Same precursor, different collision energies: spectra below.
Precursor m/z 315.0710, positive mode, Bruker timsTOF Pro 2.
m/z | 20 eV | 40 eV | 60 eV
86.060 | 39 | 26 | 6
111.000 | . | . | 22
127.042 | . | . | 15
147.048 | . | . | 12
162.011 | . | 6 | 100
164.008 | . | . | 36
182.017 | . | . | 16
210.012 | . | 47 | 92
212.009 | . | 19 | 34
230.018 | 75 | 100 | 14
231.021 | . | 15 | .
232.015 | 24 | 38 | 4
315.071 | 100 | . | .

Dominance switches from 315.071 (C14H14ClF2N2O2+) to 162.011 (C9H5ClN+) across the collision energy range.
1. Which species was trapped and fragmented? [M+H]+
2. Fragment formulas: 230.018 C10H7ClF2NO+; 210.012 C10H6ClFNO+; 182.017 C9H6ClFN+; 162.011 C9H5ClN+; 86.060 C4H8NO+
3. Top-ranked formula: C14H13ClF2N2O2
4. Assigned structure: CCNC(=O)COc1cc(C(F)F)nc2ccc(Cl)cc12
